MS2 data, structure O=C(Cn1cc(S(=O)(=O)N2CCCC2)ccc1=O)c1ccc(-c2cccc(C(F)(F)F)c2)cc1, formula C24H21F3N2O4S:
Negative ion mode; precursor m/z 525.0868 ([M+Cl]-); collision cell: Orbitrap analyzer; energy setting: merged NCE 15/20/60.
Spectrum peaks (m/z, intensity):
high: 64.970 [HO2S-], 489.108 [C24H20F3N2O4S-]
mid: 63.962 [O2S-], 134.027 [C4H8NO2S-]
low: 81.021, 354.073, 355.081
